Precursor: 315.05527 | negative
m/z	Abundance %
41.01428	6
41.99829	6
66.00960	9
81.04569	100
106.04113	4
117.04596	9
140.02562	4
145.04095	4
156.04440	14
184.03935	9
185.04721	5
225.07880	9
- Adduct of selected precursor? [M-H]-
- Neutral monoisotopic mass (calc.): 316.0630
- what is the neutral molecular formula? C14H12N4O3S
- Major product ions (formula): 225.07880 C12H9N4O-, 185.04721 C9H5N4O-, 41.99829 CNO-
- Which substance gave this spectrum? [(4-allyl-5-oxo-4,5-dihydro[1,2,4]triazolo[4,3-a]quinazolin-1-yl)thio]acetic acid
- Structure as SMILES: C=CCn1c(=O)c2ccccc2n2c(SCC(=O)O)nnc12
- Instrument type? Orbitrap ID-X
- Energy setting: 60% (normalized)
